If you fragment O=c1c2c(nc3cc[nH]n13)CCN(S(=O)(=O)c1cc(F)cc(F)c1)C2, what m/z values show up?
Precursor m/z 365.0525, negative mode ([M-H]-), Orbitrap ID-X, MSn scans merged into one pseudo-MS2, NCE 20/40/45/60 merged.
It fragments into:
(65.014 21) (73.008 36)[C6H-] (93.015 64)[C6H2F-] (106.041 26)[C5H4N3-] (113.021 49)[C6H3F2-] (131.038 14) (132.045 11) (132.057 7)[C7H6N3-] (160.051 100)[C8H6N3O-] (176.982 13)[C6H3F2O2S-] (187.062 55)[C9H7N4O-] (365.051 20)[C15H11F2N4O3S-]
